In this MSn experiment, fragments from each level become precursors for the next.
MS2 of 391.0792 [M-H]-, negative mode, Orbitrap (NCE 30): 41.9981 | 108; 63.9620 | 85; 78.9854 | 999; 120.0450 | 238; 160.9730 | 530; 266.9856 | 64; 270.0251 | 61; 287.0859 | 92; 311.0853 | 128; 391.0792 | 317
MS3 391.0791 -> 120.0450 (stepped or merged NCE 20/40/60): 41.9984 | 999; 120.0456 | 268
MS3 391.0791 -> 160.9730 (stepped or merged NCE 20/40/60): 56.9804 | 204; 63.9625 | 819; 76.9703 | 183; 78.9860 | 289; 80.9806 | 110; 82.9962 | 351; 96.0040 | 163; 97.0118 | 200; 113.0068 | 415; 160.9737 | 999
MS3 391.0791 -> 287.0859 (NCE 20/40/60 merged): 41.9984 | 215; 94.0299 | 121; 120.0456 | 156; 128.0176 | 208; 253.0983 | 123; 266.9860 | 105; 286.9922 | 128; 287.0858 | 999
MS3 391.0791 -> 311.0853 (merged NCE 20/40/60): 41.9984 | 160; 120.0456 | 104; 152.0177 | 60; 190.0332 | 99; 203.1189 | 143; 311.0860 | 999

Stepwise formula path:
C18H19N2O4S2- -(C11H13NO3S2)-> C7H6NO-
C18H19N2O4S2- -(C13H14N2O2)-> C5H5O2S2-
C18H19N2O4S2- -(C3H4O2S)-> C15H15N2O2S-
C18H19N2O4S2- -(CH4O2S)-> C17H15N2O2S-
So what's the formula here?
C18H20N2O4S2
Proposed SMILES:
CS(=O)(=O)c1csc(C(=O)N2CCC(NC(=O)c3ccccc3)CC2)c1
